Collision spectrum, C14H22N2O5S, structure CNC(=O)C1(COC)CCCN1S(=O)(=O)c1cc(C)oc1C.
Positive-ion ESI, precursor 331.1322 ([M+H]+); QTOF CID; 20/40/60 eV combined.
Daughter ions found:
# high
114.092 [C6H12NO+]
# mid
82.066 [C5H8N+]; 111.045 [C6H7O2+]; 139.077 [C8H11O2+]; 159.012 [C6H7O3S+]; 272.096 [C12H18NO4S+]; 299.108 [C13H19N2O4S+]; 331.133 [C14H23N2O5S+]
# low
95.050 [C6H7O+]; 98.061 [C5H8NO+]; 112.077 [C6H10NO+]; 123.092 [C7H11N2+]; 242.085 [C11H16NO3S+]
Collision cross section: 170.6
